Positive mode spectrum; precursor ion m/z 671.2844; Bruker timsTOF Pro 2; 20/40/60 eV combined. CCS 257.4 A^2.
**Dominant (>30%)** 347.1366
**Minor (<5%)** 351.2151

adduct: [2M+Na]+
neutral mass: 324.1474
formula: C19H20N2O3
precursor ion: C38H40N4NaO6+
fragments: 347.1366 C19H20N2NaO3+
